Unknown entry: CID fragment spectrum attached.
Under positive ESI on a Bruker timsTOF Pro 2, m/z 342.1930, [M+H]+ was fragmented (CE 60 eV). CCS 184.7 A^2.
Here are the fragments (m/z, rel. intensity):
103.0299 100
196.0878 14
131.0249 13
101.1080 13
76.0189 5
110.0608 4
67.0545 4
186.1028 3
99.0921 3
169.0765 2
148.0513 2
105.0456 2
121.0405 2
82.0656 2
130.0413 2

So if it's [M+H]+, the molecule itself is 342.1930 - 1.0073 = 341.1857 Da.
Formula: C18H23N5O2, +1.6 ppm, RDBE 10 (one of 32 candidates at 10 ppm).
Candidate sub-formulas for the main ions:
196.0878 C12H10N3+, loss of C6H14N2O2
186.1028 C11H12N3+, loss of C7H12N2O2
131.0249 C7H3N2O+, loss of C11H21N3O
110.0608 C6H8NO+, loss of C12H16N4O
103.0299 C6H3N2+, loss of C12H21N3O2
101.1080 C5H13N2+, loss of C13H11N3O2
76.0189 C5H2N+, loss of C13H22N4O2
67.0545 C5H7+, loss of C13H17N5O2
Our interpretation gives 5-cyano-N-[1-(4-methylpiperazine-1-carbonyl)cyclopentyl]pyridine-2-carboxamide (C18H23N5O2): C1CCC(NC(=O)c2ccc(C#N)cn2)(C(=O)N2CCN(C)CC2)C1
